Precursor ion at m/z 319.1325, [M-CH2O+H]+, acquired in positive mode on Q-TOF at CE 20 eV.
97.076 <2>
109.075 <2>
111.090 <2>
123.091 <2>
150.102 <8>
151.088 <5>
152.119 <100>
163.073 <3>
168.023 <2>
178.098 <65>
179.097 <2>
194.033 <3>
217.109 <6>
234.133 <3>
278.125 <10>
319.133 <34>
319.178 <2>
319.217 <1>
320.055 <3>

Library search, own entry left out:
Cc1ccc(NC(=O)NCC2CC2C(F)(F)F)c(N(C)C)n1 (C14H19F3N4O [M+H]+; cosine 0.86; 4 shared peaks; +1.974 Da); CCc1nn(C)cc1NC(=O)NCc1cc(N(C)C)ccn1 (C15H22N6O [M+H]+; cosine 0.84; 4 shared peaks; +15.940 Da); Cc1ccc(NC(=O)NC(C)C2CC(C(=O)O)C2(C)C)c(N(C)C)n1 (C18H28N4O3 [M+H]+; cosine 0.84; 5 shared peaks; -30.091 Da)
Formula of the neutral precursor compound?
C17H21ClN4O2
For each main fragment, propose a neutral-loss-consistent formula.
178.098 C9H12N3O+, 152.119 C8H14N3+, 150.102 C8H12N3+
Tentative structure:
c1cc(C)c(Cl)c(NC(=O)N2CCOC(C)(c3cnn(C)c3)C2)c1
